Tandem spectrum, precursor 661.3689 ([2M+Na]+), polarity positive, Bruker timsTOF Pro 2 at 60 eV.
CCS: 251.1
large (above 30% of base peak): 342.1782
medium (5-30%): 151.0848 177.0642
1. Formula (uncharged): C17H25N3O3
2. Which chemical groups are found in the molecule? lactam, urea, benzene ring
3. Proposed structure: C1(C)CCNC(=O)C1NC(=O)NC(C)COc1cccc(C)c1
